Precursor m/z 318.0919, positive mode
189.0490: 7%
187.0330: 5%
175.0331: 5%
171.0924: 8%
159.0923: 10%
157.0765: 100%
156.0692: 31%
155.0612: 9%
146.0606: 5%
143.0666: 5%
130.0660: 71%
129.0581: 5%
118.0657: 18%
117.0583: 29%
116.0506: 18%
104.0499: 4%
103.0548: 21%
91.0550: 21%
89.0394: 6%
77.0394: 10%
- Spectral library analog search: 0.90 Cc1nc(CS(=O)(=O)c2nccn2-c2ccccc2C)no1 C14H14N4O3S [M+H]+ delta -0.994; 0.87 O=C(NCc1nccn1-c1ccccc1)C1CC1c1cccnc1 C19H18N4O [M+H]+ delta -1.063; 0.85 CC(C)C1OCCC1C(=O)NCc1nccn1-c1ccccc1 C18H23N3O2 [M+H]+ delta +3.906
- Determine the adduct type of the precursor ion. [M+H]+
- Neutral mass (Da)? 317.0834
- Formula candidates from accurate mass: C15H15N3O3S (+3.8 ppm), C8H18ClFN5O3P (+8.3 ppm), C20H15NOS (-8.9 ppm), C10H20ClNO8 (-9.8 ppm); 62 CHNOPSFCl formulas within 10 ppm
- From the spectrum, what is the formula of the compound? C15H15N3O3S
- Give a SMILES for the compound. Cc1cc(CS(=O)(=O)c2nccn2-c2ccccc2C)no1
- MS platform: Bruker timsTOF Pro 2
- Collision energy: 60 eV
- CCS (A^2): 165.3
